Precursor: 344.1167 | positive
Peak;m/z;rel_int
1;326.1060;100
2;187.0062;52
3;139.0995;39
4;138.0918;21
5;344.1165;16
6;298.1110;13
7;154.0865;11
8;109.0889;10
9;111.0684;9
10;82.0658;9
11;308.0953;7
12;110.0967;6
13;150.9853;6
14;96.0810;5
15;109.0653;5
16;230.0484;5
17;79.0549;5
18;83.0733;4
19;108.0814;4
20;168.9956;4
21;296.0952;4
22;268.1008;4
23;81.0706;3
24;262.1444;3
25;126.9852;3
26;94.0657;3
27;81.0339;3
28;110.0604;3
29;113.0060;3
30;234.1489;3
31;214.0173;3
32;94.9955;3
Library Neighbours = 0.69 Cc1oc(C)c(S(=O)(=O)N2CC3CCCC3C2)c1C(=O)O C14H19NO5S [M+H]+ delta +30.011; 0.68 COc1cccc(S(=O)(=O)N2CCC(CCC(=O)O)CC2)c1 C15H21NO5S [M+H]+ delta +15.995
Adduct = [M+H]+
Formula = C15H21NO6S
Neutral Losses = H2O (water) to 326.1060, CH2O2 (formic acid (or H2O + CO)) to 298.1110
Smiles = Cc1oc(C)c(S(=O)(=O)N2CCCC3(CCOC3)C2)c1C(=O)O
Instrument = Bruker timsTOF Pro 2
Collision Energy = 20/40/60 eV combined
Ccs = 170.3
